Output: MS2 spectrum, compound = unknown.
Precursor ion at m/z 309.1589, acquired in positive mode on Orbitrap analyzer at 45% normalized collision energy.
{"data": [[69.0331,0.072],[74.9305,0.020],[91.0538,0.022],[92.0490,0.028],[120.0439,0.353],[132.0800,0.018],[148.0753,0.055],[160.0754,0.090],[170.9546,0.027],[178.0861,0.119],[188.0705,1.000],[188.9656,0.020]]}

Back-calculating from [M+H]+, 309.1589 - 1.0073 yields a neutral mass of 308.1516 Da.
14 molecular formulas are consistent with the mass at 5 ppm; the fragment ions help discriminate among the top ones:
C9H18F2N8O2 -1.5 ppm, 73%
C19H20N2O2 -2.8 ppm, 96%
C12H20N8S -5.0 ppm, 65%
On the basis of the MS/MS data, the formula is C19H20N2O2 (-2.8 ppm; 11 rings and double bonds).
The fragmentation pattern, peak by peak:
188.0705 C11H10NO2+, loss of C8H11N
160.0754 C10H10NO+, loss of C9H11NO
148.0753 C9H10NO+, loss of C10H11NO
120.0439 C7H6NO+, loss of C12H15NO
69.0331 C4H5O+, loss of C15H16N2O
Taken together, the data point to CCN(C(=O)c1cccc(NC(=O)C2CC2)c1)c1ccccc1 (C19H20N2O2).
